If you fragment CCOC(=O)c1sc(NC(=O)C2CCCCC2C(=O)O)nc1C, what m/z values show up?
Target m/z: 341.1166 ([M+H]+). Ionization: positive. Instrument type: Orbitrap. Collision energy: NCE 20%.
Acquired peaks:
# peak_mz,relative abundance,Ion
187.0535,100,C7H11N2O2S+
323.1058,57,C15H19N2O4S+
341.1158,40,C15H21N2O5S+
155.0703,8,C8H11O3+
159.0223,4,C5H7N2O2S+
